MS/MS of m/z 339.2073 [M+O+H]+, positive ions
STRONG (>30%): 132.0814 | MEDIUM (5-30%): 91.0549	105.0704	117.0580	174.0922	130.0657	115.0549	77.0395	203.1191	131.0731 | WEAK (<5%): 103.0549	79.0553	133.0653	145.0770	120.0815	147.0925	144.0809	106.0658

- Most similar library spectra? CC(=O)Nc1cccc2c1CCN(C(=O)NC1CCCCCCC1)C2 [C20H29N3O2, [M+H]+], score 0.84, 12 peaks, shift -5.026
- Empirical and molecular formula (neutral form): C21H26N2O
- Which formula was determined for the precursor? C21H27N2O2+
- Peak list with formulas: 132.0814 C9H10N+, 105.0704 C8H9+, 91.0549 C7H7+
- Tentative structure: C1Cc2c(cccc2NC(C)=O)CN1CCC(C)c1ccccc1
- Known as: N-[2-(3-phenylbutyl)-1,2,3,4-tetrahydroisoquinolin-5-yl]acetamide
- MS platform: Bruker timsTOF Pro 2
- Collision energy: 60 eV
- CCS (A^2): 183.7
